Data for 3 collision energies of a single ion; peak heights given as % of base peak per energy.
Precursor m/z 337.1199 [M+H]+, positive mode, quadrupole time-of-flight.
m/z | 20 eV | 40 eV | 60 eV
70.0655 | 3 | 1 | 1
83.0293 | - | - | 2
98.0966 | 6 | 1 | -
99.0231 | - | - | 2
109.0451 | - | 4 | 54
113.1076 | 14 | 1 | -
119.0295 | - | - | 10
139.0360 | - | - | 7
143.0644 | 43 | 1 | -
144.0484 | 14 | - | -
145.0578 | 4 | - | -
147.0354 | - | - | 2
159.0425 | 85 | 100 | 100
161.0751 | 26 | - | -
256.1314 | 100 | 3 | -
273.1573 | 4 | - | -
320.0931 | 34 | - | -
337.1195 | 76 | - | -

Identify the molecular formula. C14H19F3N2O2S. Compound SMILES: CC1CC(N)CCN1S(=O)(=O)Cc1cccc(C(F)(F)F)c1.
